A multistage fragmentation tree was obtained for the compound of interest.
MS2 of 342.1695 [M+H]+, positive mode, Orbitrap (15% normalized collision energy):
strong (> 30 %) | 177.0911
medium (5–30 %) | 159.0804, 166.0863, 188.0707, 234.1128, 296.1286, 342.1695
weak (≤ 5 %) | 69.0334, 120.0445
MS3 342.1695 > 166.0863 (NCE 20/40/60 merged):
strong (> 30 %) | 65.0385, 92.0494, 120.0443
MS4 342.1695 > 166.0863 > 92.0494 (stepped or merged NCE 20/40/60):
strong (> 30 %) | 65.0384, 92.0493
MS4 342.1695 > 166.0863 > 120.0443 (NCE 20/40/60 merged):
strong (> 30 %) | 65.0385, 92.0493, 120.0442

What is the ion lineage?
C20H24NO4+ -(C11H12O2)-> C9H12NO2+ -(C3H6O2)-> C6H6N+
C20H24NO4+ -(C11H12O2)-> C9H12NO2+ -(C2H6O)-> C7H6NO+
Question: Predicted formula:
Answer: C20H23NO4
Question: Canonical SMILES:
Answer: CCOC(=O)c1ccccc1NC(=O)CCCOc1ccccc1C
